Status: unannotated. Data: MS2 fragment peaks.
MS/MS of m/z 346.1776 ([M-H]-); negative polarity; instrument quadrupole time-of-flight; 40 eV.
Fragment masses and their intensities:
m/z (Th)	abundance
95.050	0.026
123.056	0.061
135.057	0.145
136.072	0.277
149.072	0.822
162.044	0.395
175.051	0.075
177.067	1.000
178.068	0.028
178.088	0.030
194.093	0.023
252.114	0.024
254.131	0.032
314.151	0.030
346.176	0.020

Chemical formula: C18H25N3O4. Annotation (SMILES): CCc1ccc(C(COC)NC(=O)CCc2c(C)nc(C)[nH]c2=O)o1.
